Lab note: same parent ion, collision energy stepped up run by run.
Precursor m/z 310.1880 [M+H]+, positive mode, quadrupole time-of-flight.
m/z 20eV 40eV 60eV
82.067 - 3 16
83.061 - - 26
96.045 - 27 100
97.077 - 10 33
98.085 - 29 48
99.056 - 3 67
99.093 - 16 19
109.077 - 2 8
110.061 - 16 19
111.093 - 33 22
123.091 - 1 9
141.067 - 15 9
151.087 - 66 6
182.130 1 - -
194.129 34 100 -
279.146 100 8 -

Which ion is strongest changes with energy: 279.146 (C13H19N4O3+) at the low end, 96.045 (C5H6NO+) at the high end.
Fragment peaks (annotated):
279.146 C13H19N4O3+; 194.129 C10H16N3O+; 151.087 C8H11N2O+; 141.067 C6H9N2O2+; 111.093 C6H11N2+; 110.061 C6H8NO+; 99.093 C5H11N2+; 99.056 C4H7N2O+
What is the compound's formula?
C14H23N5O3
Candidate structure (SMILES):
CNC(=O)NC(=O)CCN1CCN(Cc2cc(C)no2)CC1
